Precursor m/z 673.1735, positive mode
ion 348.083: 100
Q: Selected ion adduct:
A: [2M+Na]+
Q: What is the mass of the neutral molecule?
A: 325.0919
Q: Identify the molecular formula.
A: C14H19N3O2S2
Q: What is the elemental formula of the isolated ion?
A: C28H38N6NaO4S4+
Q: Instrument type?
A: Bruker timsTOF Pro 2
Q: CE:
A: stepped 20/40/60 eV
Q: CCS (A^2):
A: 256.8
